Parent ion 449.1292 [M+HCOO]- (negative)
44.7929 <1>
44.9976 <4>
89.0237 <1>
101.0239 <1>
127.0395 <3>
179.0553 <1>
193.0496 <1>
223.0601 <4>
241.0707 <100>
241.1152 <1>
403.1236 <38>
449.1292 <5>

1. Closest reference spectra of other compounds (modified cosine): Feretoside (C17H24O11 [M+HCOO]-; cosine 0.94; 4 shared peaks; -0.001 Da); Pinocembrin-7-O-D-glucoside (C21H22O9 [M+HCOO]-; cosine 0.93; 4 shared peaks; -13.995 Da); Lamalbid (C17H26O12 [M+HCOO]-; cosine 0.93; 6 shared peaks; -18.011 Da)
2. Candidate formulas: C14H30ClN2O5PS (+2.1 ppm), C13H23ClF6N2O3 (+2.1 ppm), C17H24O11 (-2.1 ppm); 84 CHNOPSFCl formulas within 5 ppm
3. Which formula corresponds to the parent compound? C17H24O11
4. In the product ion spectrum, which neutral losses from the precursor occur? CH2O2 (formic acid from the adduct) to 403.1236
5. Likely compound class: Prenol lipids / Terpene glycosides
6. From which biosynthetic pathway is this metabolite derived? Terpenoids; Monoterpenoids; Iridoids monoterpenoids
7. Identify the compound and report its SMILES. COC(=O)C1=COC(OC2OC(CO)C(O)C(O)C2O)C2C1C=CC2(O)CO
8. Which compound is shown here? Gardenoside
9. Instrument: Orbitrap ID-X
10. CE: NCE 15
